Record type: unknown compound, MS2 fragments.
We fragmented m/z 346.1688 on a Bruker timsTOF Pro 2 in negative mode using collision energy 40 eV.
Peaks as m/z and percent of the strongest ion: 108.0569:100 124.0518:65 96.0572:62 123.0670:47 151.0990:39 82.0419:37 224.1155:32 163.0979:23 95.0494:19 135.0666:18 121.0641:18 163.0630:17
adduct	[M-H]-
formula	C17H22FN5O2
rdbe	9
groups	amide, tertiary amine, benzene ring, morpholine, aryl fluoride
smiles	Cc1n[nH]c(C2CN(CC(=O)NCCc3ccc(F)cc3)CCO2)n1
